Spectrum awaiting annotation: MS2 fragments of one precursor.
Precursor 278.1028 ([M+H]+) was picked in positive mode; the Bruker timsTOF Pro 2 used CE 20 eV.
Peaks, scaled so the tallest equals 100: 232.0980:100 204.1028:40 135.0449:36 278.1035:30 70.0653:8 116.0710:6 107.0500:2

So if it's [M+H]+, the molecule itself is 278.1028 - 1.0073 = 277.0955 Da.
Within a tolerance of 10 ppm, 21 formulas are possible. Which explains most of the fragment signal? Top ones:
C9H18F3NO3S -1.5 ppm, 80%
C14H15NO5 +1.8 ppm, 100%
C9H16ClN5O3 +4.9 ppm, 81%
C8H16N5O4P +5.5 ppm, 100%
C9H15F4NO4 +6.5 ppm, 80%
Candidate C14H15NO5 preferred (+1.8 ppm, RDBE 8); candidates such as C8H16N5O4P achieve the same coverage only with more heteroatom kinds.
Interpretation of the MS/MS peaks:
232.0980 C13H14NO3+, loss of formic acid (or H2O + CO) (CH2O2)
204.1028 C12H14NO2+, loss of C2H2O3
135.0449 C8H7O2+, loss of C6H9NO3
116.0710 C5H10NO2+, loss of C9H6O3
70.0653 C4H8N+, loss of C10H8O5; pyrrolinium (proline/pyrrolidine immonium)
These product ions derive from O=C(O)C1CCCN1C(=O)C1COc2ccccc2O1, molecular formula C14H15NO5.
